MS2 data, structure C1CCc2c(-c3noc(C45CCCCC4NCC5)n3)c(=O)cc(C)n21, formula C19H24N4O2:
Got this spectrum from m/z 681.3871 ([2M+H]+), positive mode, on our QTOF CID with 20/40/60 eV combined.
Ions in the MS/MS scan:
#Product m/z | rel. int. (%) | annotation
190.0978 | 10 | C10H12N3O+
341.1976 | 100 | C19H25N4O2+
